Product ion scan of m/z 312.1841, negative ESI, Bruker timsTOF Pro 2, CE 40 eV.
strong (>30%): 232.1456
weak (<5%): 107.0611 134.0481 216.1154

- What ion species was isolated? [M-H]-
- Formula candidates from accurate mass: C9H25ClFN9 (+2.6 ppm), C17H23N5O (+3.6 ppm), C13H29ClFN3O2 (-5.9 ppm); 15 CHNOPSFCl formulas within 10 ppm
- Composition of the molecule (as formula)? C17H23N5O
- Annotate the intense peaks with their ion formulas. 232.1456 C13H18N3O-
- RDBE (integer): 9
- Best-matching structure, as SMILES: CC1CCN(C(=O)c2ccc(N(C)Cc3ncc[nH]3)nc2)CC1
